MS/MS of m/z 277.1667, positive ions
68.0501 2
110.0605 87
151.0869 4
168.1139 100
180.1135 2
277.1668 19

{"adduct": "[M+H]+", "neutral_mass": "276.1586", "formula": "C14H20N4O2", "smiles": "Cc1noc(C)c1CNc1nnc(C2CCCCC2)o1", "name": "5-cyclohexyl-N-[(3,5-dimethyl-1,2-oxazol-4-yl)methyl]-1,3,4-oxadiazol-2-amine", "instrument": "Bruker timsTOF Pro 2", "collision_energy": "20 eV", "ccs": "170.2"}
